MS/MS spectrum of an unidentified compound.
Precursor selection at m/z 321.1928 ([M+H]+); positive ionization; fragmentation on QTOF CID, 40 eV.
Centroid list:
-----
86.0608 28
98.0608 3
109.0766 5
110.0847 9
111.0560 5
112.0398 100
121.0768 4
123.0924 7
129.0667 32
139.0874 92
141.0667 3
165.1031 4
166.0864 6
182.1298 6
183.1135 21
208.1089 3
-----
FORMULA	C16H24N4O3
SMILES	c1(C)[nH]nc(C)c1C1COCCN1C(=O)CC(=O)NCC1CC1
